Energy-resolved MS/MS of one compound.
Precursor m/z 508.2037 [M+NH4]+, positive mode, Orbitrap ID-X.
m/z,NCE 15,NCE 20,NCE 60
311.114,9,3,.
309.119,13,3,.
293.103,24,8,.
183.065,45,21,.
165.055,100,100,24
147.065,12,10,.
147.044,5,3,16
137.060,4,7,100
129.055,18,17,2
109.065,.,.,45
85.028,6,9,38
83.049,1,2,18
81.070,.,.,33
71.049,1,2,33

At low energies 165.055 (C9H9O3+) dominates the spectrum; 137.060 (C8H9O2+) does so at high energies.
Fragments: 309.119 C12H21O9+, 293.103 C15H17O6+, 183.065 C9H11O4+, 165.055 C9H9O3+, 147.065 C6H11O4+, 147.044 C9H7O2+, 137.060 C8H9O2+, 129.055 C6H9O3+
Formula: C21H30O13
Name: Teucardoside
Smiles: CC1=CC(=O)C2(OC3OC(C)C(O)C(O)C3O)C=COC(OC3OC(CO)C(O)C(O)C3O)C12
